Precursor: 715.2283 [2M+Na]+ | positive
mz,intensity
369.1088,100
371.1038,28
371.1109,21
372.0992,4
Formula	C17H19ClN4O2
Fragments	369.1088 C17H19ClN4NaO2+
Rdbe	10
Instrument	Bruker timsTOF Pro 2
Collision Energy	40 eV
Ccs	252.8
